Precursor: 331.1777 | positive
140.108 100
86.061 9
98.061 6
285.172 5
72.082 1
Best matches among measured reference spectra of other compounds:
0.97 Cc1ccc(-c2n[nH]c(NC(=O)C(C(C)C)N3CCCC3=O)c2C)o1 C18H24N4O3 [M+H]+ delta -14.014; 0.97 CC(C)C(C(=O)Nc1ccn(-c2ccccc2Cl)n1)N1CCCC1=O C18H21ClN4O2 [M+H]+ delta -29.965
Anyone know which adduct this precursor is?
[M+H]+
Monoisotopic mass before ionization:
330.1692
Formula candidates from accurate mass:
C10H22N10OS (+1.7 ppm), C17H22N4O3 (+3.7 ppm), C9H27ClN8OS (-3.9 ppm), C13H27FO8 (+4.3 ppm); 38 CHNOPSFCl formulas within 10 ppm
Provide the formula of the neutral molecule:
C17H22N4O3
Calculate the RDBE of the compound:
9
Inferred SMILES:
c1(NC(=O)C(C(C)C)N2CCCC2=O)cc(-c2ccc(C)o2)n[nH]1
Instrument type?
Bruker timsTOF Pro 2
Energy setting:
40 eV
CCS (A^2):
184.3
